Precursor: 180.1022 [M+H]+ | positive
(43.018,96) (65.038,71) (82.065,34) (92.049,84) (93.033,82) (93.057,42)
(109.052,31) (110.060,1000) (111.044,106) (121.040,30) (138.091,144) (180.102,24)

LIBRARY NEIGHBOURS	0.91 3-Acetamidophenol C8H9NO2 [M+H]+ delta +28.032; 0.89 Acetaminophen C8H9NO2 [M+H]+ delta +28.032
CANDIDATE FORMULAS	C10H13NO2 (+1.6 ppm), C7H14FNO3 (-4.7 ppm)
FORMULA	C10H13NO2
SMILES	CCOc1ccc(NC(C)=O)cc1
NAME	phenacetin
INSTRUMENT	Orbitrap ID-X
COLLISION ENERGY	NCE 45%
